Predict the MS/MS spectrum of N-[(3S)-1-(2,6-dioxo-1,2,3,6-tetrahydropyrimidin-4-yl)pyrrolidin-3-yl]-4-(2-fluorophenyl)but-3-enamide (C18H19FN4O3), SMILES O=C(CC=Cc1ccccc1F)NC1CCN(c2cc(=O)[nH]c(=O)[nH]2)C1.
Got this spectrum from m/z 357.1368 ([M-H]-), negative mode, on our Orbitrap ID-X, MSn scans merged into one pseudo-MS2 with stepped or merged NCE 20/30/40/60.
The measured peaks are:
41.998 62 CNO-
65.014 13 C3HN2-
65.998 6
115.055 91 C9H7-
135.057 7
135.061 8 C9H8F-
152.083 3 C7H10N3O-
178.062 100 C8H8N3O2-
195.089 95 C8H11N4O2-
221.068 8 C9H9N4O3-
357.137 21 C18H18FN4O3-
